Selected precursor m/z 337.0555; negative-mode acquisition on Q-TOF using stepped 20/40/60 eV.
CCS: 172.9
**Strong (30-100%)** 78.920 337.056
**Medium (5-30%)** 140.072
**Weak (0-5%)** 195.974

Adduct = [M-H]-
Formula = C15H19BrN2O2
Fragments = 140.072 C7H10NO2-; 78.920 Br-
Diagnostic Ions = 78.920 = bromide
Smiles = CC(O)(CNC(=O)C1(c2cncc(Br)c2)CC1)C1CC1
